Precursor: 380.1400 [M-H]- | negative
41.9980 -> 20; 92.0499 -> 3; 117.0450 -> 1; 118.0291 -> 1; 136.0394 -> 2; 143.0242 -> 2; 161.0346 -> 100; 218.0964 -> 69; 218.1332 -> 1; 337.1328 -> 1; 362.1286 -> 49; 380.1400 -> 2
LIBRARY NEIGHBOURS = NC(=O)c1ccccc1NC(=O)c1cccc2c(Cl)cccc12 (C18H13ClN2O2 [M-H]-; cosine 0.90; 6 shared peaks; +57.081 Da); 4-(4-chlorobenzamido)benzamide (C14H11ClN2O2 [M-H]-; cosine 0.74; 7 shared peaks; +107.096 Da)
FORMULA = C24H19N3O2
NEUTRAL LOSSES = H2O (water) to 362.1286
GROUPS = amide; benzene ring; pyridine
SMILES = Cc1ccc(-c2cc(C(=O)Nc3ccccc3C(N)=O)c3ccccc3n2)cc1
NAME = N-(2-carbamoylphenyl)-2-(4-methylphenyl)quinoline-4-carboxamide
INSTRUMENT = Orbitrap ID-X
COLLISION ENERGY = NCE 45%
